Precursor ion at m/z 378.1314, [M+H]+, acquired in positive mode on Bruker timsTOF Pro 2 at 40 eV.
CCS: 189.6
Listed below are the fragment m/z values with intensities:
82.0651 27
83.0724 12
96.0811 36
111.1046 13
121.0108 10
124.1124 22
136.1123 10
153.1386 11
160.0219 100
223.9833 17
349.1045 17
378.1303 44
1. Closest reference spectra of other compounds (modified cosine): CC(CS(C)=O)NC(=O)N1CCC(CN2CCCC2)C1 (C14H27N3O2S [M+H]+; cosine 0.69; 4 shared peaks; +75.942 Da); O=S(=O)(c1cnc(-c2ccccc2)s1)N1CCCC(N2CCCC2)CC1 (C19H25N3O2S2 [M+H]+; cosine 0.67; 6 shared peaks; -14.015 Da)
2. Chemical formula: C18H23N3O2S2
3. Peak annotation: 349.1045 C17H21N2O2S2+, 223.9833 C9H6NO2S2+, 160.0219 C9H6NS+, 124.1124 C8H14N+, 111.1046 C7H13N+, 96.0811 C6H10N+, 83.0724 C5H9N+, 82.0651 C5H8N+
4. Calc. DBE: 9
5. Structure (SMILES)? O=S(=O)(c1csc(-c2ccccc2)n1)N1CCC(C2CCNC2)CC1
